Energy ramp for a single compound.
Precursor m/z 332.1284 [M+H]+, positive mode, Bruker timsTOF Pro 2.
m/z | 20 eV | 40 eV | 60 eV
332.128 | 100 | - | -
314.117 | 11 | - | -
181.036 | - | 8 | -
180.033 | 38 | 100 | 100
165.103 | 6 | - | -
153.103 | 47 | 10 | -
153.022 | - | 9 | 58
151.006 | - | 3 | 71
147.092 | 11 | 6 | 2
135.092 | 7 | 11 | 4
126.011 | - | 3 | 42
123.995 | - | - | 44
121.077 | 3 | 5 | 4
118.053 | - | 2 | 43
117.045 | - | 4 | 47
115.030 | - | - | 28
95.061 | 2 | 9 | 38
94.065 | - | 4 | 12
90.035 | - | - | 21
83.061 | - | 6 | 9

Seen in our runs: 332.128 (C16H19ClN5O+) tops the low-energy scan, 180.033 (C8H7ClN3+) tops the high-energy scan.
Main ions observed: 314.117 C16H17ClN5+; 180.033 C8H7ClN3+; 153.103 C8H13N2O+; 153.022 C7H6ClN2+; 151.006 C7H4ClN2+; 147.092 C9H11N2+; 135.092 C8H11N2+; 126.011 C6H5ClN+
What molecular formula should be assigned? C16H18ClN5O
Molecular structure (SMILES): Cc1c(Cl)cnc(N2CC(CO)C(c3cnn(C)c3)C2)c1C#N
